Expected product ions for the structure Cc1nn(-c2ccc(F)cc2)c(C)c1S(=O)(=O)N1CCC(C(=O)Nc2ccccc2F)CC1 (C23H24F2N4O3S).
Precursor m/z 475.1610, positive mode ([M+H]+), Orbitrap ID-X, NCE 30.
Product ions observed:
[
82.0651 <17> "C5H8N+"
162.0715 <3> "C10H9FN+"
191.0980 <16> "C11H12FN2+"
203.0287 <3>
253.0444 <100> "C11H10FN2O2S+"
257.0757 <4> "C11H14FN2O2S+"
282.0712 <6>
285.0708 <13>
336.1178 <43> "C16H19FN3O2S+"
364.1124 <16> "C17H19FN3O3S+"
]
